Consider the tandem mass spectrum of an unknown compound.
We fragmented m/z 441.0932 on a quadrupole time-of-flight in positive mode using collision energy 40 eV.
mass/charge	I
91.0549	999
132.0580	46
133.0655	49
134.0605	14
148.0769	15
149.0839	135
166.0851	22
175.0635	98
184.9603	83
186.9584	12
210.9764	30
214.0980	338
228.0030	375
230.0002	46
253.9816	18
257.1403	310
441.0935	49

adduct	[M+H]+
neutral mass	440.0848
precursor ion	C21H22BrN4O2+
fragments	228.0030 C9H11BrNO+; 214.0980 C12H12N3O+; 91.0549 C7H7+
diagnostic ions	91.0549 = benzyl/tropylium
formula	C21H21BrN4O2
rdbe	13
groups	urea; benzene ring; pyrazole; aryl bromide
smiles	Cc1cc(NC(=O)N2CCOc3c(Br)cccc3C2)nn1Cc1ccccc1
name	N-(1-benzyl-5-methyl-1H-pyrazol-3-yl)-9-bromo-2,3,4,5-tetrahydro-1,4-benzoxazepine-4-carboxamide
